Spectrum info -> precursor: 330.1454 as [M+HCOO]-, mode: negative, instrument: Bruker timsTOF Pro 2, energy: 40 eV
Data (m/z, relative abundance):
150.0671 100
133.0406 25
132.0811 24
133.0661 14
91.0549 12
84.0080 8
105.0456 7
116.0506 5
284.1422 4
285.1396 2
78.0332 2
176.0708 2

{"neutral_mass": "285.1477", "precursor_ion": "C17H20N3O4-", "fragments": "150.0671 C7H8N3O-; 133.0661 C9H9O-; 133.0406 C7H5N2O-; 132.0811 C9H10N-; 91.0549 C7H7-", "formula": "C16H19N3O2", "rdbe": "9", "groups": "alcohol; urea; benzene ring; pyridine", "smiles": "O=C(NCc1ccncc1)NC(CO)Cc1ccccc1"}
